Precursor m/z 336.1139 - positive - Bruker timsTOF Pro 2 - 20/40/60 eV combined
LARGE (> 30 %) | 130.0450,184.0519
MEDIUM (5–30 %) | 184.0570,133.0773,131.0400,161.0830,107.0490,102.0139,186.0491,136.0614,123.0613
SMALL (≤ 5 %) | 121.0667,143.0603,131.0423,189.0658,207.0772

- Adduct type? [M+H]+
- Elemental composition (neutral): C14H17N5O3S
- What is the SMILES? CCn1cnnc1SCCC(=O)Nc1cccc([N+](=O)[O-])c1C
- What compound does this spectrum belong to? 3-[(4-ethyl-4H-1,2,4-triazol-3-yl)sulfanyl]-N-(2-methyl-3-nitrophenyl)propanamide
